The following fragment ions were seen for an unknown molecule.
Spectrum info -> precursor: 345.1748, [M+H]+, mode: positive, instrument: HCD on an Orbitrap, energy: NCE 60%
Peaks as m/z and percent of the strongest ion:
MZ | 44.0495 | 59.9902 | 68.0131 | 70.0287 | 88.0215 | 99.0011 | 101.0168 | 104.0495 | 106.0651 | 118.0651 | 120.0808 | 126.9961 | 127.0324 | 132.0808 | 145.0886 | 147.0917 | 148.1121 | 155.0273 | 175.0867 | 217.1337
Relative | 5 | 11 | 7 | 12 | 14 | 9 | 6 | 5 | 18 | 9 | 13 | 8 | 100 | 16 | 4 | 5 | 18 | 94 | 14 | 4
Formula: C18H24N4OS. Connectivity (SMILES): CCNc1ncc(C(=O)N2CCN(c3ccccc3)CC2CC)s1.
